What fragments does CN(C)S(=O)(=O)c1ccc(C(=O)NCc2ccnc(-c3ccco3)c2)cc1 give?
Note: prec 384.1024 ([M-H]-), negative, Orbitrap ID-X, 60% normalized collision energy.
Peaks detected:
medium: 64.9701 [HO2S-] 199.0517 [C11H7N2O2-] 276.0901 [C17H12N2O2-]
tall: 63.9623 [O2S-] 108.0125 [C2H6NO2S-] 139.9939 [C6H4O2S-] 141.0018 [C6H5O2S-] 144.0456 [C9H6NO-]
